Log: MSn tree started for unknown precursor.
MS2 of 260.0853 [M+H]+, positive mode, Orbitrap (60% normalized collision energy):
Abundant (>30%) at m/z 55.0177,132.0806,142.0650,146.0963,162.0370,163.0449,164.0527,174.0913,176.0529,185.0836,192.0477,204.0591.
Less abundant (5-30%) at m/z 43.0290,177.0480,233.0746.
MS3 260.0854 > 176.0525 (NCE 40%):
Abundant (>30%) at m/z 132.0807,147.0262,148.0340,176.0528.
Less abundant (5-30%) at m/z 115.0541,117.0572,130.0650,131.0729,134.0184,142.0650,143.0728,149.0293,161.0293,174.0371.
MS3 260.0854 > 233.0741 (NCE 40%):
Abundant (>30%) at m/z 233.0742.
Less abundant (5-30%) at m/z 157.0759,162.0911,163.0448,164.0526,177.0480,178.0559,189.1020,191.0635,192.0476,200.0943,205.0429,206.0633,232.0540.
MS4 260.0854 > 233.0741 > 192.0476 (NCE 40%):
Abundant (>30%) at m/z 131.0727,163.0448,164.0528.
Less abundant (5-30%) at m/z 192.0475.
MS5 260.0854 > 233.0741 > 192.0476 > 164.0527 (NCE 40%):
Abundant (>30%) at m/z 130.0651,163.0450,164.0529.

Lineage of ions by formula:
C13H14N3OS+ -(CHN)-> C12H13N2OS+ -(C2H3N)-> C10H10NOS+ -(CO)-> C9H10NS+
FORMULA	C13H13N3OS
SMILES	CN1C(=O)CCc2cc(-c3csc(N)n3)ccc21
